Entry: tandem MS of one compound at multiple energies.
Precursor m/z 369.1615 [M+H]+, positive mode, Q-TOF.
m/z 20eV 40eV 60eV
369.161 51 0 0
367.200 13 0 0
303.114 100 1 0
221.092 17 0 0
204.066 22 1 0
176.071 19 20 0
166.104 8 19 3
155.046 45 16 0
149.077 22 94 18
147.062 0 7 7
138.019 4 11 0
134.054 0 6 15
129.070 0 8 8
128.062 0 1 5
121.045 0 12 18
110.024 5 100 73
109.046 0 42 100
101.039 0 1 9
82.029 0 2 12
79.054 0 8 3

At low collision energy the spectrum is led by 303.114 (C16H16FN2O3+); at high energy, 109.046 (C7H6F+) takes over.
Fragments: 303.114 C16H16FN2O3+, 221.092 C11H13N2O3+, 204.066 C11H10NO3+, 176.071 C10H10NO2+, 166.104 C10H13FN+, 155.046 C6H7N2O3+, 149.077 C10H10F+, 138.019 C6H4NO3+
Formula: C21H21FN2O3
Smiles: O=C(CN1C(=O)C2C3C=CC(C3)C2C1=O)NCC1(c2cccc(F)c2)CC1
